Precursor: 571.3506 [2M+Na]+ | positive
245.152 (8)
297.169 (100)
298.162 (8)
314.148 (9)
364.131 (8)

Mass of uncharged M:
274.1794
What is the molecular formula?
C15H22N4O
Main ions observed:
297.169 C15H22N4NaO+
DBE:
7
Instrument:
Bruker timsTOF Pro 2
CE:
20 eV
